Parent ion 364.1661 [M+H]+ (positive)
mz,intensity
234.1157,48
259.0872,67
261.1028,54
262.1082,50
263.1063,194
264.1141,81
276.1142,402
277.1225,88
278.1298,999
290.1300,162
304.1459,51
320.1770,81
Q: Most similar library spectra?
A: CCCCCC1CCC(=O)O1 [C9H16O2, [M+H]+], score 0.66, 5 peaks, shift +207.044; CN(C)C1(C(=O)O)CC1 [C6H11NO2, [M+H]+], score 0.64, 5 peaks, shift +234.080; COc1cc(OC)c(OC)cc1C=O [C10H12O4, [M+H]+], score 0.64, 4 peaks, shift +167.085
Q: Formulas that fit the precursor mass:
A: C12H23FN7O3P (+1.2 ppm), C21H21N3O3 (+1.5 ppm), C19H23F2N3S (+2.1 ppm), C17H25F3NO2P (+3.6 ppm); 35 CHNOPSFCl formulas within 5 ppm
Q: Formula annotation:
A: C21H21N3O3
Q: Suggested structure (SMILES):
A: CNc1ncc(-c2ccc3c(=O)c(C(=O)O)cn(C4CC4)c3c2C)cc1C
Q: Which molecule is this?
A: Ozenoxacin
Q: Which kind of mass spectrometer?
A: Orbitrap ID-X
Q: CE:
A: 60% (normalized)
